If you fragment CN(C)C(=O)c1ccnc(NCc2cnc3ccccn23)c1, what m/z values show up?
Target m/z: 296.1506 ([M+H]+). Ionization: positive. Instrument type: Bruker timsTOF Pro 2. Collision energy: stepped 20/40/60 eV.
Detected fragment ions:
[72.0445   3 = C3H6NO+, 78.0337   19 = C5H4N+, 104.0496   2, 105.0458   3 = C6H5N2+, 107.0605   2 = C6H7N2+, 119.0607   36 = C7H7N2+, 121.0761   3 = C7H9N2+, 130.0529   2 = C8H6N2+, 131.0608   100 = C8H7N2+, 149.0715   4 = C8H9N2O+, 178.0983   8 = C9H12N3O+, 202.0979   14, 223.0978   2 = C13H11N4+, 296.1511   80 = C16H18N5O+]
Collision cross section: 175.4
